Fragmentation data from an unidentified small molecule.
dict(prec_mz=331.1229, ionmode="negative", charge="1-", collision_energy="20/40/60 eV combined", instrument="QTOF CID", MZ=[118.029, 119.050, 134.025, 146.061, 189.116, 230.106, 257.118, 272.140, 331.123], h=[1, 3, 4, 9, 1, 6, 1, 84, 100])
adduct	[M-H]-
precursor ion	C16H19N4O2S-
fragments	230.106 C13H14N2O2-; 146.061 C9H8NO-; 119.050 C8H7O-
formula	C16H20N4O2S
groups	methoxy; urea; benzene ring
smiles	COc1ccc(C2CCCCCN2C(=O)Nc2nncs2)cc1
